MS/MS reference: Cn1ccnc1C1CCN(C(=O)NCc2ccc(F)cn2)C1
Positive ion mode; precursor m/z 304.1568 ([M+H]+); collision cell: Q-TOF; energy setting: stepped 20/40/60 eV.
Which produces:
83.061	4
95.061	8
110.041	28
120.069	5
121.076	5
123.092	23
133.077	8
135.092	13
152.119	100
153.047	13
178.098	25
304.158	14
